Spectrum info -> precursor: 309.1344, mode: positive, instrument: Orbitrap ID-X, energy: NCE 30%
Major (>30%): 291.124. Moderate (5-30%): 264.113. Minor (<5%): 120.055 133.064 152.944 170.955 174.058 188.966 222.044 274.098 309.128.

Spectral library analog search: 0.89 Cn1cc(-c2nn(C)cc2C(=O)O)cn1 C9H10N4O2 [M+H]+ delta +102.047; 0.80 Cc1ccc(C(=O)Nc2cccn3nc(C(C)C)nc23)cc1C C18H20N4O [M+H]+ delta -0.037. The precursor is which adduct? [M+H]+. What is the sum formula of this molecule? C17H16N4O2. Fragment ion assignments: 291.124 C17H15N4O+, 264.113 C16H14N3O+. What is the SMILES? OC(CNc1ncnc2ncccc12)c1ccc2c(c1)CCO2.
